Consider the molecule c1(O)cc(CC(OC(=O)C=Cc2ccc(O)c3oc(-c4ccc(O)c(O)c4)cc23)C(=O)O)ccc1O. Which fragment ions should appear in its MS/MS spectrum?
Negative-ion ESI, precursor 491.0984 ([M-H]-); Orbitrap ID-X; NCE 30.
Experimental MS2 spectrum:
Large [above 30% of base peak]: [293.044 [C17H9O5-]]
Medium [5-30%]: [197.045 [C9H9O5-] 311.055 [C17H11O6-]]
Small [below 5%]: [135.045 [C8H7O2-] 179.034 [C9H7O4-]]
